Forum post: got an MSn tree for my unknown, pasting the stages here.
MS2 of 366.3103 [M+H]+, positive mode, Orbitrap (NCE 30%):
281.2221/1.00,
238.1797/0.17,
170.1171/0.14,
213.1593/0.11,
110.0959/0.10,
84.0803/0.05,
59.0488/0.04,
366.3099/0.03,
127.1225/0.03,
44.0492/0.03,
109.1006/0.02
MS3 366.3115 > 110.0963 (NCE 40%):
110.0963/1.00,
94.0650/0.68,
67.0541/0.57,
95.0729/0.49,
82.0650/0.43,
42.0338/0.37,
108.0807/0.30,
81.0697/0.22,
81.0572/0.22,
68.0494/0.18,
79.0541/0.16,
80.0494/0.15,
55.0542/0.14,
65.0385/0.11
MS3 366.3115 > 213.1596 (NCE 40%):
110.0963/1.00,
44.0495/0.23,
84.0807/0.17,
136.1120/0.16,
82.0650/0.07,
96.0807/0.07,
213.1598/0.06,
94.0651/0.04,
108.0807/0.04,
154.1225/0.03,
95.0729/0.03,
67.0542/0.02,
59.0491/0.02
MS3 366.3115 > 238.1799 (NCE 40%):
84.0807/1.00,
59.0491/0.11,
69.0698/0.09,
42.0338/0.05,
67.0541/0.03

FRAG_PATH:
C21H40N3O2+ -(C14H28N2O2)-> C7H12N+
C21H40N3O2+ -(C10H19N)-> C11H21N2O2+
C21H40N3O2+ -(C7H16N2)-> C14H24NO2+
Molecular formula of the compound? C21H39N3O2. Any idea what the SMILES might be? CCC(OC1CCCC1)C(=O)NCC1(N2CCCCC2)CCN(C)CC1.
